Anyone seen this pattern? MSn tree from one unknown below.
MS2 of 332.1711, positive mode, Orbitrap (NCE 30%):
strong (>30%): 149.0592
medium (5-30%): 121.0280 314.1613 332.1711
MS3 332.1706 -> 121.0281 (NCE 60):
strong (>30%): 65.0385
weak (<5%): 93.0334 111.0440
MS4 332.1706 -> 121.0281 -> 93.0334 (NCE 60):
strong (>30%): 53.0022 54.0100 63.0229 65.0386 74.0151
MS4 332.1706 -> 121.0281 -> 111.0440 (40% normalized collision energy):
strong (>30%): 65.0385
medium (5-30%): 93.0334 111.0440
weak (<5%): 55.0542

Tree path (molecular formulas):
C16H22N5O3+ -(C9H17N5O)-> C7H5O2+ -(CO)-> C6H5O+
Anyone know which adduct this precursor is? [M+H]+. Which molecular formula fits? C16H21N5O3. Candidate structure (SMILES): CCOc1ccc(C(=O)NCc2nc(OC)nc(N(C)C)n2)cc1.
